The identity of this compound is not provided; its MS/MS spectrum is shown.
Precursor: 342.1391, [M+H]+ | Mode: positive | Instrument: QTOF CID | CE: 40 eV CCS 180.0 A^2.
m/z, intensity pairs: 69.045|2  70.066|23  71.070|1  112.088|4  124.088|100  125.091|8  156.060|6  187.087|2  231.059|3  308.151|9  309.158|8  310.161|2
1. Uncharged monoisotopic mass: 341.1310
2. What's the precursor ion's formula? C17H20N5OS+
3. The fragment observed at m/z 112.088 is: C5H10N3+
4. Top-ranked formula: C17H19N5OS
5. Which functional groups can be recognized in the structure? thioether, benzene ring, pyrimidine
6. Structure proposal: c1(-c2[nH]c(SCc3nnc(CC)n3C)nc(=O)c2C)ccccc1
